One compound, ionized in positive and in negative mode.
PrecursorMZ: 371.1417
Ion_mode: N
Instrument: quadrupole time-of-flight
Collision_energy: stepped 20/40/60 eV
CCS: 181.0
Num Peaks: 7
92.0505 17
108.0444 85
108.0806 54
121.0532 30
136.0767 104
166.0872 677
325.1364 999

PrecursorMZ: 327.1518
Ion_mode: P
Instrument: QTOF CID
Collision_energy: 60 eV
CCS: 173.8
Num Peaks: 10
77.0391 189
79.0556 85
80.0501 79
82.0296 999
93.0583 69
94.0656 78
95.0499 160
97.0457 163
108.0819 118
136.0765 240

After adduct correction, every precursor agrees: 326.1435 from 371.1417 as [M+HCOO]-; 326.1445 from 327.1518 as [M+H]+.
Formula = C16H20F2N2O3
Fragments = from the [M+H]+ precursor, 94.0656 C6H8N+, 77.0391 C6H5+
Smiles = C1C(NC(=O)C2(c3cc(C)no3)CCOCC2)CC2C1C2(F)F
